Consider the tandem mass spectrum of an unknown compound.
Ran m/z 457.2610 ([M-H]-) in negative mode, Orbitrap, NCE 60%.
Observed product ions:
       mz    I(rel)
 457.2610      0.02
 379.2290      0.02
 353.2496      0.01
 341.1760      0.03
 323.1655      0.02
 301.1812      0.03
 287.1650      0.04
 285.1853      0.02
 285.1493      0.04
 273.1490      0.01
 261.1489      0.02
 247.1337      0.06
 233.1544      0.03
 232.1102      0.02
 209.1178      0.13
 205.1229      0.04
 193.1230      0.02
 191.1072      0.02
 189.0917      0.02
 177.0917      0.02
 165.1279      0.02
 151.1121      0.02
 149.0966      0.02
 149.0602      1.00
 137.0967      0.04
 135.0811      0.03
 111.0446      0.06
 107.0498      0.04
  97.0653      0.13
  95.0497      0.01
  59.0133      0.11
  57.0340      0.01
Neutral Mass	458.2668
Precursor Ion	C27H37O6-
Fragments	247.1337 C15H19O3-; 209.1178 C12H17O3-; 149.0602 C9H9O2-; 97.0653 C6H9O-; 59.0133 C2H3O2-
Diagnostic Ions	59.0133 = acetate or sugar cross-ring ion
Formula	C27H38O6
Rdbe	9
Class	Lipids and lipid-like molecules / Prenol lipids
Np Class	Terpenoids > Triterpenoids > Lanostane, Tirucallane and Euphane triterpenoids
Groups	carboxylic acid, ketone, alcohol, steroid-type tetracycle
Name	lucidenic acid A
Smiles	CC(CCC(=O)O)C1CC(=O)C2(C)C3=C(C(=O)CC12C)C1(C)CCC(=O)C(C)(C)C1CC3O
